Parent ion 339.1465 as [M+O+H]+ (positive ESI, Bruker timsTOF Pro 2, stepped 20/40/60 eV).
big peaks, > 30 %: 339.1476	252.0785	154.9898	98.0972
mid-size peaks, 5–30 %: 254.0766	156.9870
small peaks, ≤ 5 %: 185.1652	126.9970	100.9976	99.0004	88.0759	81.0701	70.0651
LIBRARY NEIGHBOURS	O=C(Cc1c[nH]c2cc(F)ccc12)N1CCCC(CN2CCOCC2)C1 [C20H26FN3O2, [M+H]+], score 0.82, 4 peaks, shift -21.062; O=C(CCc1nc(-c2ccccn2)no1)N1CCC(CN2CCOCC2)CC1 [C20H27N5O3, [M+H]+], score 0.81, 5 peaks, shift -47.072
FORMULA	C17H23ClN2O2
RDBE	7
SMILES	O=C(c1ccc(Cl)cc1O)N1CCCC(N2CCCC2)CC1
